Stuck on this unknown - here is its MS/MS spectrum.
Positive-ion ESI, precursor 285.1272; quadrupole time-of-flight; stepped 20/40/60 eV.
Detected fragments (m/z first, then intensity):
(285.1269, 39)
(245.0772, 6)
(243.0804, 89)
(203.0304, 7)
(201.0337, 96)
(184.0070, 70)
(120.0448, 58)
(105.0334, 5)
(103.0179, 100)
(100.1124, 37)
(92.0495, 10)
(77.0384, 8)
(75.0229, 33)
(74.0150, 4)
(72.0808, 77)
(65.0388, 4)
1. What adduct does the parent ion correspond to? [M+H]+
2. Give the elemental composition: C13H20N2O3S
3. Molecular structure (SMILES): c1cc(S(=O)(=O)N(CCC)CCC)ccc1C(N)=O
4. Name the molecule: 4-(dipropylsulfamoyl)benzamide
